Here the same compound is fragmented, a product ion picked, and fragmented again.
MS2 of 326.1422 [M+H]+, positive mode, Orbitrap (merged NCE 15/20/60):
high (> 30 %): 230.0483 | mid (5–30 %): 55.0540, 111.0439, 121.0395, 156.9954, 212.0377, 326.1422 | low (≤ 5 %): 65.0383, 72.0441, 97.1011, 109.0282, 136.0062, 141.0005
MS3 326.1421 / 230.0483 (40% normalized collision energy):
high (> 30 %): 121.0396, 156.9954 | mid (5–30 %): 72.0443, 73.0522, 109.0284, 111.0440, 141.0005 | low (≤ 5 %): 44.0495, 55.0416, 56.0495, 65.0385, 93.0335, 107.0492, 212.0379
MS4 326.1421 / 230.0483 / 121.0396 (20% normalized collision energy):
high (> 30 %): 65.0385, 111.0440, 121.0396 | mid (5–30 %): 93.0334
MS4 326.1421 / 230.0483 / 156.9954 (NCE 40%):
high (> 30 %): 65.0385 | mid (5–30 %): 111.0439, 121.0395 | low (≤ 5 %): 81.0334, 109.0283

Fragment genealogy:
C16H24NO4S+, minus C7H12 gives C9H12NO4S+, minus C3H7NO gives C6H5O3S+
Question: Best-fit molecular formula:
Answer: C16H23NO4S
Question: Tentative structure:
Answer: CC1CCC(N(C)C(=O)CS(=O)(=O)c2ccc(O)cc2)CC1
